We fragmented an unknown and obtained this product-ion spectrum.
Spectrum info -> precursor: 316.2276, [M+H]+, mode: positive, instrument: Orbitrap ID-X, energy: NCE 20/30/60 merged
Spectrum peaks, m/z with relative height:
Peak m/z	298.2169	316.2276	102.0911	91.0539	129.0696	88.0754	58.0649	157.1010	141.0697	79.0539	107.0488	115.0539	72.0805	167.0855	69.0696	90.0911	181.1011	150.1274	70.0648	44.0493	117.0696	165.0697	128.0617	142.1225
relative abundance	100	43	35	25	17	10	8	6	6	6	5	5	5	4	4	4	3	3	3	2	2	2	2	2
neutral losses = H2O (water) to 298.2169
formula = C20H29NO2
smiles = CCN(CC#CCC(O)(c1ccccc1)C1CCCC1)CCO
